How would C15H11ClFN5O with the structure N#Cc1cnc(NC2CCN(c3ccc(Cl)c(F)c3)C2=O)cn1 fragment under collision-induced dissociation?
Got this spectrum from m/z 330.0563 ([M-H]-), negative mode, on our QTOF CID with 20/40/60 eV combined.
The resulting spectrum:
104.024|0.02 / 118.041|0.51 / 119.039|0.08 / 132.020|0.03 / 143.036|0.05 / 144.002|0.04 / 144.044|0.03 / 145.052|0.41 / 159.068|0.04 / 172.039|0.03 / 173.047|0.08 / 330.057|1.00
CCS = 187.8
